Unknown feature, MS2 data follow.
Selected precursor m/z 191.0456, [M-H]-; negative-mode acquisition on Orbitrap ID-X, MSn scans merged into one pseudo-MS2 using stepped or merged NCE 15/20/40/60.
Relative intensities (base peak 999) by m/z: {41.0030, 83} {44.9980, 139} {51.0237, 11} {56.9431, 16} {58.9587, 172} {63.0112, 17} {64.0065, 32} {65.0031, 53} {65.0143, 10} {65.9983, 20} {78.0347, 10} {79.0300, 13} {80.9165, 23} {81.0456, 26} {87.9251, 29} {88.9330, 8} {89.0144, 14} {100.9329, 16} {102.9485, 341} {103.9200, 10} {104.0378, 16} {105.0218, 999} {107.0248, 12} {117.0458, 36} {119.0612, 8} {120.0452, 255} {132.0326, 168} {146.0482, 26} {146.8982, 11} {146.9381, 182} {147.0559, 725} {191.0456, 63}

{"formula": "C9H8N2O3", "smiles": "Cn1cc(-c2ccc(C(=O)O)o2)cn1"}
